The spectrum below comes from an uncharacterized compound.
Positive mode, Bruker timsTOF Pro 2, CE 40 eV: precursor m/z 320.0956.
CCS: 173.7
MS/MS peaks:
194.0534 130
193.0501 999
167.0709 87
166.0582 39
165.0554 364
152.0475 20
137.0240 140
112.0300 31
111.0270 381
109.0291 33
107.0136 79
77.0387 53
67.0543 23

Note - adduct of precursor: [M+H]+
Anyone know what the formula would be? C16H17NO4S
Structure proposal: COc1cc(C(=O)NCCc2ccsc2)cc2c1OCCO2
